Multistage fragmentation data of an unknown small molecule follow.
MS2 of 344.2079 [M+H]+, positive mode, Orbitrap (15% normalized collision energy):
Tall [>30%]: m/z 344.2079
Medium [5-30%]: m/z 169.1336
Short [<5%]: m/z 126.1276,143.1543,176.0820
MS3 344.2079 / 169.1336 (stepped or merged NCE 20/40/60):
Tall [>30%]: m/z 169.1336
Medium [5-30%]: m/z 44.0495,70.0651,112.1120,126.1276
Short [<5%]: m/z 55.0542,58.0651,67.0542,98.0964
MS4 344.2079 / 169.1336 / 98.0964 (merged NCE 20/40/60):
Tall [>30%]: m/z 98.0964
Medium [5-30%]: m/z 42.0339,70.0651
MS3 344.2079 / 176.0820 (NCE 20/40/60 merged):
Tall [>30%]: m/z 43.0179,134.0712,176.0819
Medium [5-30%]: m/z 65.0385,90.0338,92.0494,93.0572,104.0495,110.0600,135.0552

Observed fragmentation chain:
C18H26N5O2+, minus C9H9N3O gives C9H17N2O+, minus C3H5NO gives C6H12N+
C18H26N5O2+, minus C9H16N2O gives C9H10N3O+
Q: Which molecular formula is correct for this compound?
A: C18H25N5O2
Q: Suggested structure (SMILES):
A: Cc1nc(-c2cccc(NC(=O)NCCC3CCN(C)CC3)c2)no1
